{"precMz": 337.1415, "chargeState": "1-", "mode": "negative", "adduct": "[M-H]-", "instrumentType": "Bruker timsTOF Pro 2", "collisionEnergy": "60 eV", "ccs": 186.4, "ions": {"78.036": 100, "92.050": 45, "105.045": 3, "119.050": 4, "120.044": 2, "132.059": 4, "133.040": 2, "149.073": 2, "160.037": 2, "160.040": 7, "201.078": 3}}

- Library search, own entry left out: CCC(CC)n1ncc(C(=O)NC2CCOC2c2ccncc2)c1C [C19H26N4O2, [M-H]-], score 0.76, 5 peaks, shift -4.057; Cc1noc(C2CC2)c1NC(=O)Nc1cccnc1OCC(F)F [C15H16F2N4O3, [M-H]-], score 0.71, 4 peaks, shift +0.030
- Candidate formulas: C13H23FN2O7 (-0.5 ppm), C17H18N6O2 (-1.0 ppm), C16H22N2O6 (+2.9 ppm), C21H22O4 (-9.0 ppm); 51 CHNOPSFCl formulas within 10 ppm
- What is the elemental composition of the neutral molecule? C17H18N6O2
- Formula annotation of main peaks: 201.078 C10H9N4O-, 132.059 C7H6N3-, 92.050 C6H6N-, 78.036 C5H4N-
- Structure, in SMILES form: Cc1noc(-c2cccnc2NCCC(=O)NCc2ccncc2)n1
